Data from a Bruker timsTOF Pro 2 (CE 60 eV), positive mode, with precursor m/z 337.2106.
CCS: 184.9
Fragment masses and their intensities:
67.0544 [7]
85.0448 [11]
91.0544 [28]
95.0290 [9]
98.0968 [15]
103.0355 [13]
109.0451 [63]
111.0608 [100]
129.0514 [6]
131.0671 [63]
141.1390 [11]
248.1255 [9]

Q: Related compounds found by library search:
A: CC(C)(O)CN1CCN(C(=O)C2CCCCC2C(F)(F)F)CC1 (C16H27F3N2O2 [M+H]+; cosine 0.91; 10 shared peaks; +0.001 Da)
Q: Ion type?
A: [M+H]+
Q: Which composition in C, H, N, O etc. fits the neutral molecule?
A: C16H27F3N2O2
Q: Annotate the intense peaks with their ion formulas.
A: 131.0671 C7H9F2+, 111.0608 C7H8F+, 109.0451 C7H6F+, 98.0968 C6H12N+, 91.0544 C7H7+
Q: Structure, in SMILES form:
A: CC(C)(O)CN1CCN(C(=O)C2CCCC(C(F)(F)F)C2)CC1
